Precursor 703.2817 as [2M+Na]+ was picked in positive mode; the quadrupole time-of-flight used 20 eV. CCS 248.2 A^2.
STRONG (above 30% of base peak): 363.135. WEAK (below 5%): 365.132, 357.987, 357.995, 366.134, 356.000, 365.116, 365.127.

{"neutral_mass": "340.1457", "formula": "C16H24N2O4S"}
